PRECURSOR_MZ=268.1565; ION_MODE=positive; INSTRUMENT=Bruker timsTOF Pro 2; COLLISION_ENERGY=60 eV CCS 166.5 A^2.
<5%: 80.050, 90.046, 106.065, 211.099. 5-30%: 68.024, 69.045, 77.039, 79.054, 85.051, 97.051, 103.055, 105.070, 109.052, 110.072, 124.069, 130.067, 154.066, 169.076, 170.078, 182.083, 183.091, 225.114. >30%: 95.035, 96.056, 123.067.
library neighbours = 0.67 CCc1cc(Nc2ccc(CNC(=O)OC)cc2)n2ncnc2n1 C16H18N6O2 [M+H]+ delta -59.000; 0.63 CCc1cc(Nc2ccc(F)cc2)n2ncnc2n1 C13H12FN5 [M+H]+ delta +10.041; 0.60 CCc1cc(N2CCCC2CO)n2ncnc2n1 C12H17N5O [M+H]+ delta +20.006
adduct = [M+H]+
neutral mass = 267.1484
formula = C15H17N5
diagnostic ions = 77.039 = phenyl
name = 5-ethyl-N-(4-ethylphenyl)-[1,2,4]triazolo[1,5-a]pyrimidin-7-amine
smiles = CCc1ccc(Nc2cc(CC)nc3ncnn23)cc1
